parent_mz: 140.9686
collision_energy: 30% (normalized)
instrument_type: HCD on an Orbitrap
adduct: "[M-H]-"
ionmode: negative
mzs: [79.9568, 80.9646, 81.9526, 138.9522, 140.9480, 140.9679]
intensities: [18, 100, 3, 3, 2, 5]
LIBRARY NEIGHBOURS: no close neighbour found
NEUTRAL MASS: 141.9758
FORMULA: C2H6O3S2
FRAGMENTS: 80.9646 HO3S-, 79.9568 O3S-
CLASS: Organosulfonic acids and derivatives
SMILES: O=S(=O)(O)CCS
NAME: 2-Mercaptoethanesulfonic acid
